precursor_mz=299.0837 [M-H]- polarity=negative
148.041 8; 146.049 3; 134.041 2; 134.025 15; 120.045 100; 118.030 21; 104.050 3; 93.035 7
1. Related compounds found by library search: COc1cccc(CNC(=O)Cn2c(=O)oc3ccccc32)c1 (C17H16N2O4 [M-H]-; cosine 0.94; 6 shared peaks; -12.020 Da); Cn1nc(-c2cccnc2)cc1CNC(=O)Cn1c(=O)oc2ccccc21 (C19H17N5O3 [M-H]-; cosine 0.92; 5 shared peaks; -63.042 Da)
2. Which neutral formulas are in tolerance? C16H13FN2O3 (-0.1 ppm), C10H19Cl2FN4O (-3.4 ppm), C12H22Cl2O4 (+4.9 ppm); 50 CHNOPSFCl formulas within 10 ppm
3. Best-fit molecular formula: C16H13FN2O3
4. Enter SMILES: O=C(Cn1c(=O)oc2ccccc21)NCc1ccc(F)cc1
5. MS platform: Bruker timsTOF Pro 2
6. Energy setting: 40 eV
7. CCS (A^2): 167.5
